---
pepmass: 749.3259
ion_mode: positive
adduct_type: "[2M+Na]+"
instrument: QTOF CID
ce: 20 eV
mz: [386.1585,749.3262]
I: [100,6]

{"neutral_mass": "363.1682", "formula": "C19H25NO6"}
